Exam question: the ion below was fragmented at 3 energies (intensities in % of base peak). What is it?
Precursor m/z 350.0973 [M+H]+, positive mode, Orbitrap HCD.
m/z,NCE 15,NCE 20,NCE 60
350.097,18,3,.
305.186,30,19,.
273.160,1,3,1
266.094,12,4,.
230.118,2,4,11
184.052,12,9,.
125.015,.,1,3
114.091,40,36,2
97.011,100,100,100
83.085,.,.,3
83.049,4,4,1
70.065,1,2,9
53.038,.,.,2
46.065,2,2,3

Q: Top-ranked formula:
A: C18H20ClNO2S
Q: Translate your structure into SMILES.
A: N(Cc1cccs1)(C(=O)Cc1ccccc1Cl)C1CCOCC1
